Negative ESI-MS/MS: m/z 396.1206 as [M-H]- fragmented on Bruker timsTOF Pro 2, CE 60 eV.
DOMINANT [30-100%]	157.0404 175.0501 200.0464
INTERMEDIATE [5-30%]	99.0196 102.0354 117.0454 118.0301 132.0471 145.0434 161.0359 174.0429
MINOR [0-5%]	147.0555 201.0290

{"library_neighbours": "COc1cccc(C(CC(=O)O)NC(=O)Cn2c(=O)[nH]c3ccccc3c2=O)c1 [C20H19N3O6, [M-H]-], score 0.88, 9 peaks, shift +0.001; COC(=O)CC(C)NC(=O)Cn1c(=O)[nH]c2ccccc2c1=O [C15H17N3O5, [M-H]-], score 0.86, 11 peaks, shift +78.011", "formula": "C20H19N3O6", "precursor_ion": "C20H18N3O6-", "fragments": "161.0359 C8H5N2O2-, 145.0434 C8H5N2O-, 132.0471 C8H6NO-, 117.0454 C7H5N2-", "smiles": "COc1ccc(C(CC(=O)O)NC(=O)Cn2c(=O)[nH]c3ccccc3c2=O)cc1"}
